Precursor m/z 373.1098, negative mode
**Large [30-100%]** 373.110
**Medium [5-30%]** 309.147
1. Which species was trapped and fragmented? [M+Cl]-
2. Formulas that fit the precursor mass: C15H22N4O3S (-2.6 ppm), C16H28Cl2O3 (-3.4 ppm), C12H24Cl2N6O (+4.5 ppm); 23 CHNOPSFCl formulas within 5 ppm
3. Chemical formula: C15H22N4O3S
4. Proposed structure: Cc1cc2c(cc1NC(=O)NC1CCCC1)N(C)S(=O)(=O)N2C
5. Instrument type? Orbitrap ID-X
6. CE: NCE 15
